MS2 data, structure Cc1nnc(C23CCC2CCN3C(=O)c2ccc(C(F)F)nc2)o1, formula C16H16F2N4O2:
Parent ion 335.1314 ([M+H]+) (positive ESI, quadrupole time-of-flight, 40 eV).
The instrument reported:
- major, > 30 %: 128.031 156.026
- moderate, 5–30 %: 107.050 121.076 151.087 163.088 251.100
- minor, ≤ 5 %: 77.039 79.055 82.066 85.040 94.066 96.082
